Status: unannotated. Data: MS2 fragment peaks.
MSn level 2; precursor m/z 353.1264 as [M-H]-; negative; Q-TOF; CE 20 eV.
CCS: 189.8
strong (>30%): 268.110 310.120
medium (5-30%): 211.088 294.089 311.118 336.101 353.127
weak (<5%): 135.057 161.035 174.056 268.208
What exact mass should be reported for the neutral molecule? 354.1328. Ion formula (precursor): C18H17N4O4-. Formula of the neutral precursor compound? C18H18N4O4. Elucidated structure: CC(=O)N(CC(=O)Nc1cccc(C(=O)NC(N)=O)c1)c1ccccc1.
